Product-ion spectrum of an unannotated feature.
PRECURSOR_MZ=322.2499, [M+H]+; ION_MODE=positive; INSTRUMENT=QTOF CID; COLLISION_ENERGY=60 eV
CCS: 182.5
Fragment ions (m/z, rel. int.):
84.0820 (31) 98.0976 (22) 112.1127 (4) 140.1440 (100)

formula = C18H31N3O2
name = 1-butyl-N-[2-(dimethylamino)-2-(furan-2-yl)ethyl]piperidine-2-carboxamide
smiles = CCCCN1CCCCC1C(=O)NCC(c1ccco1)N(C)C
